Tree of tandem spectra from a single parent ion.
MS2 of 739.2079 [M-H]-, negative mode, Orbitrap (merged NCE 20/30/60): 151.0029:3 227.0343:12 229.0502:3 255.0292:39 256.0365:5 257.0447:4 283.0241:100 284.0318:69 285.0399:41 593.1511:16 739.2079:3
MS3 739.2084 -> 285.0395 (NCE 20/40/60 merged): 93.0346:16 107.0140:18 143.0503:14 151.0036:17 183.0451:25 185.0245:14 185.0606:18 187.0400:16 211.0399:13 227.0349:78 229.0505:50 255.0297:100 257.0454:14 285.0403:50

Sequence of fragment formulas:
C33H39O19- -(C18H30O13)-> C15H9O6-
Q: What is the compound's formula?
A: C33H40O19
Q: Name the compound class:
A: Phenylpropanoids and polyketides / Flavonoids
Q: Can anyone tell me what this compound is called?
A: Robinin
Q: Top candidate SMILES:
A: CC1OC(OCC2OC(Oc3c(-c4ccc(O)cc4)oc4cc(OC5OC(C)C(O)C(O)C5O)cc(O)c4c3=O)C(O)C(O)C2O)C(O)C(O)C1O
Q: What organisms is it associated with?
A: Melilotus officinalis, Phaseolus vulgaris, Oxytropis muricata, Melilotus albus, among others
